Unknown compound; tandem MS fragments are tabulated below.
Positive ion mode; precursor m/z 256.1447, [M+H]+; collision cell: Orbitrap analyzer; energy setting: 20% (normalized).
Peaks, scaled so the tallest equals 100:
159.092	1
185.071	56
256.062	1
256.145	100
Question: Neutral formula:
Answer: C15H17N3O
Question: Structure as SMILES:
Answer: c1cc2ncccc2cc1CNC(=O)NCC1CC1
